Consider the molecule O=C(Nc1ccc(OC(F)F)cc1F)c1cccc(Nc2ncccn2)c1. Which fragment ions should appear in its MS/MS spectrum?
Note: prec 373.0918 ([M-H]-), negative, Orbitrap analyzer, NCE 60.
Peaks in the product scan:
164.0147 539
195.0669 633
248.0823 290
285.0775 815
286.0853 300
301.0726 478
302.0801 282
303.0881 999
